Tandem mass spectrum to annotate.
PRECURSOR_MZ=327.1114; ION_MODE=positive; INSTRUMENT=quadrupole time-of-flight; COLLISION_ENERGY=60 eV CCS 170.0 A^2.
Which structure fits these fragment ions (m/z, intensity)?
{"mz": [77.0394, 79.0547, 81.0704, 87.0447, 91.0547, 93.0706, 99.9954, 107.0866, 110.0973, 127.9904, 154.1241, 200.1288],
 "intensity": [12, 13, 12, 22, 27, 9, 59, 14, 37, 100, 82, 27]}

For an [M+H]+ ion, the uncharged species has mass 327.1114 - 1.0073 = 326.1041 Da.
Considering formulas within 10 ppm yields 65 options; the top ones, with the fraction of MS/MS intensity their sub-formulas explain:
C11H20FN2O6P -0.5 ppm, 100%
C13H18N4O4S -2.3 ppm, 100%
C15H19ClN2O4 +2.4 ppm, 100%
C14H19N2O5P +3.0 ppm, 100%
C13H15FN4O5 +4.5 ppm, 100%
Although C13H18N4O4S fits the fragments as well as C15H19ClN2O4 does, the formula is C15H19ClN2O4 (+2.4 ppm, RDBE 7).
Top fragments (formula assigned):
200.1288 C10H18NO3+, loss of C5H2ClNO
154.1241 C9H16NO+, loss of C6H4ClNO3
127.9904 C5H3ClNO+, loss of C10H17NO3
110.0973 C7H12N+, loss of C8H8ClNO4
99.9954 C4H3ClN+, loss of C11H17NO4
91.0547 C7H7+, loss of C8H13ClN2O4
87.0447 C4H7O2+, loss of C11H13ClN2O2
Product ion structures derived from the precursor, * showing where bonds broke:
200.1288 *N1CCC(C2CCC(C(=O)O)O2)CC1
154.1241 *C1CCC(C2CCN(*)CC2)O1
127.9904 *C(=O)c1cc(Cl)c[nH]1
99.9954 *c1cc(Cl)c[nH]1
We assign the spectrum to (2R,5S)-5-[1-(4-chloro-1H-pyrrole-2-carbonyl)piperidin-4-yl]oxolane-2-carboxylic acid, formula C15H19ClN2O4, SMILES C1CN(C(=O)c2cc(Cl)c[nH]2)CCC1C1CCC(C(=O)O)O1.
